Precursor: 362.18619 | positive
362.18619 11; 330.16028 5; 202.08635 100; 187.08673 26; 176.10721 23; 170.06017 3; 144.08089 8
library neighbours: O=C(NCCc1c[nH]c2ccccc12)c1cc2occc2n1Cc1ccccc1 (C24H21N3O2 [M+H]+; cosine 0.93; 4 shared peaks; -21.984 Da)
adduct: [M+H]+
candidate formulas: C22H23N3O2 (-0.3 ppm), C17H24ClN7 (+2.1 ppm), C12H29FN3O6P (+3.1 ppm); 26 CHNOPSFCl formulas within 5 ppm
formula: C22H23N3O2
class: Organoheterocyclic compounds > Indoles and derivatives > Indolecarboxylic acids and derivatives
groups: amide; methoxy; benzene ring; indole
smiles: COCCn1c(C(=O)NCCc2c[nH]c3ccccc23)cc2ccccc21
instrument: Orbitrap ID-X
collision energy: NCE 20%
